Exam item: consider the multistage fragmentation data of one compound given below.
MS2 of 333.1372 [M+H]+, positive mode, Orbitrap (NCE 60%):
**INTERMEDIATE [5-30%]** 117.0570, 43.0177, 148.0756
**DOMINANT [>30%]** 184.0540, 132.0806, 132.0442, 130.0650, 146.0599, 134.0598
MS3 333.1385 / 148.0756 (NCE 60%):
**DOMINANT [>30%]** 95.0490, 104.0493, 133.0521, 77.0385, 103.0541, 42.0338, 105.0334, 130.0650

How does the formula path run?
C16H21N4O2S+, minus C7H11N3OS gives C9H10NO+
{"formula": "C16H20N4O2S", "smiles": "CCCCc1nnc(NC(=O)N2CC(CO)c3ccccc32)s1"}
